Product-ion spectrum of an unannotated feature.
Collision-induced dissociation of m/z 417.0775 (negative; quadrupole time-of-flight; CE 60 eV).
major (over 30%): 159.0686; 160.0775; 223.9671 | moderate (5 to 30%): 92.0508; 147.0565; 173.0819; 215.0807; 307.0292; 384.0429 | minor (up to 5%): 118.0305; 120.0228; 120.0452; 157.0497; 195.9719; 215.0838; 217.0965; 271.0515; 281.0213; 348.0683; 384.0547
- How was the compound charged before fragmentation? [M-H]-
- Formula: C21H20Cl2N2O3
- Structure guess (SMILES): CN(C(=O)c1ccc(NC(=O)C2CC2)cc1)C1c2cc(Cl)cc(Cl)c2CC1O
